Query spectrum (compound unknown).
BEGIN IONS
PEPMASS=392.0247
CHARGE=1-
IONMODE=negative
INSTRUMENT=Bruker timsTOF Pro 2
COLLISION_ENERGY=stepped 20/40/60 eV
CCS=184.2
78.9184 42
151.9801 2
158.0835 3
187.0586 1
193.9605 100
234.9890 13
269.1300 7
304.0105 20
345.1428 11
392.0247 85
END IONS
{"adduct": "[M-H]-", "formula": "C16H16BrN3O4", "smiles": "Cc1cc(C(=O)N2CCOC(C(=O)O)C2)nn1-c1ccc(Br)cc1"}
